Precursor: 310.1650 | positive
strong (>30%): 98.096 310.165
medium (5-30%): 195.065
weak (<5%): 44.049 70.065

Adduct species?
[M+H]+
Candidate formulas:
C16H23NO5 (+0.3 ppm), C9H23N7O3S (-1.9 ppm), C11H24ClN5O3 (+3.1 ppm), C17H24FNOS (+4.7 ppm), C9H21ClFN9 (-4.9 ppm); 12 CHNOPSFCl formulas within 5 ppm
Molecular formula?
C16H23NO5
Major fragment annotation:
195.065 C10H11O4+, 98.096 C6H12N+, 44.049 C2H6N+
Which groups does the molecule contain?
ester, methoxy, tertiary amine, benzene ring, piperidine
What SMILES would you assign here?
N1(C)CCC(OC(=O)c2cc(OC)c(OC)c(OC)c2)CC1
Instrument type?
Orbitrap ID-X
Which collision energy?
NCE 20
